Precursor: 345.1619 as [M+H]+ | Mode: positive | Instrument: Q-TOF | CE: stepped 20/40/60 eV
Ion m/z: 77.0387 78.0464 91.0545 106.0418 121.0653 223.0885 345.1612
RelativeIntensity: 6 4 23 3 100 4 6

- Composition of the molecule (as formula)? C19H21FN2O3
- Name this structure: 5-fluoro-N-[(3-methoxyphenyl)methyl]-N-[(oxolan-2-yl)methyl]pyridine-2-carboxamide
- Molecular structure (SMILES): c1c(CN(CC2CCCO2)C(=O)c2ccc(F)cn2)cccc1OC
